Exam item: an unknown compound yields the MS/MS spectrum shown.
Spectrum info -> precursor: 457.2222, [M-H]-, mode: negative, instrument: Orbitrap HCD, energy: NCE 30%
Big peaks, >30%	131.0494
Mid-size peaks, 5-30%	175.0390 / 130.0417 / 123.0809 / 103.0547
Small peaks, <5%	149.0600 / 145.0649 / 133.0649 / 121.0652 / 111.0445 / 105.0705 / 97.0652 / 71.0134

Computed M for [M-H]-: 457.2222 + 1.0073 = 458.2295
75 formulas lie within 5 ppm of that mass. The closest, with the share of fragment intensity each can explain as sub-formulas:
C20H35N4O6P +0.1 ppm, 100%
C21H35ClN4O5 -0.3 ppm, 100%
C27H35FO3S +0.8 ppm, 100%
C19H31FN6O6 +1.2 ppm, 100%
C26H34O7 -2.1 ppm, 100%
Fragment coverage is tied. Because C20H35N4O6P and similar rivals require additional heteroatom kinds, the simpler C26H34O7 is chosen (-2.1 ppm; RDBE 10).
With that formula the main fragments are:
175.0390 C10H7O3-, loss of C16H26O4
131.0494 C9H7O-, loss of C17H26O6
130.0417 C9H6O-, loss of C17H27O6
123.0809 C8H11O-, loss of C18H22O6
103.0547 C8H7-, loss of C18H26O7
Fragment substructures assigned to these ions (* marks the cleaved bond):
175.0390 *C(=O)C=CC=CC=CC=CC(=O)O
123.0809 *C1(C)OC1CC=C(C)C
103.0547 *C=CC=CC=CC=C*
Hit: fumagillin, C26H34O7, COC1C(OC(=O)C=CC=CC=CC=CC(=O)O)CCC2(CO2)C1C1(C)OC1CC=C(C)C
Can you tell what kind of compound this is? Fatty acids and conjugates
